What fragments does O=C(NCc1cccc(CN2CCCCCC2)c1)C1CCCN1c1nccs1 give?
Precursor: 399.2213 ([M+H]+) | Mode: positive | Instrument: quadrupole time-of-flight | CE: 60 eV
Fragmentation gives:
86.0072   3 C3H4NS+, 103.0551   3 C8H7+, 105.0706   11 C8H9+, 111.0021   5 C4H3N2S+, 128.0631   9 C10H8+, 144.0814   2 C10H10N+, 151.0337   11 C7H7N2S+, 153.0488   100 C7H9N2S+, 161.0419   11, 163.0336   10 C8H7N2S+, 186.0369   4, 203.0657   5.
Ion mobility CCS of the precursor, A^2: 188.3
